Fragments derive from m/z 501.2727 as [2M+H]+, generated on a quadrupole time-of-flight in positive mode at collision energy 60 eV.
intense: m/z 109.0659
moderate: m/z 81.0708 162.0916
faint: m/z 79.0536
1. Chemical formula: C13H18N2O3
2. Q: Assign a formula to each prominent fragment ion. 162.0916 C10H12NO+, 109.0659 C7H9O+, 81.0708 C6H9+
3. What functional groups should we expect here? amide; imide
4. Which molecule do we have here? N-(2,5-dioxopyrrolidin-3-yl)-N-ethyl-2-methylcyclopent-1-ene-1-carboxamide
5. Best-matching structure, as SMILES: CCN(C(=O)C1=C(C)CCC1)C1CC(=O)NC1=O
